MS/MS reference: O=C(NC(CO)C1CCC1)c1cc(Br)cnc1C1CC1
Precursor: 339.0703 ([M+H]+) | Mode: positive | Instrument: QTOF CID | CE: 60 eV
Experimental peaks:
89.039	10
90.046	16
116.050	8	C8H6N+
117.058	100	C8H7N+
145.053	25	C9H7NO+
194.969	11	C8H6BrN+
195.976	14	C8H7BrN+
223.971	15	C9H7BrNO+
